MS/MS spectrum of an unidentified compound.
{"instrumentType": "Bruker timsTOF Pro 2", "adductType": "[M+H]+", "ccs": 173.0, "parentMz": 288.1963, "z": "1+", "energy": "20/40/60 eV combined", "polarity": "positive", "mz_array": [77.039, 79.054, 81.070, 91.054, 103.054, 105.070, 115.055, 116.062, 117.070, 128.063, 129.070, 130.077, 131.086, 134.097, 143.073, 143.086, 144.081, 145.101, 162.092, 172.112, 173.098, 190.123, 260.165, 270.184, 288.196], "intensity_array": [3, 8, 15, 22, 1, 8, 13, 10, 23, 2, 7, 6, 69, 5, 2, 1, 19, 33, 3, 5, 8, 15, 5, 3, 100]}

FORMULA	C18H25NO2
SMILES	Cc1cccc(C2(C(=O)NC3CCC(O)CC3)CCC2)c1
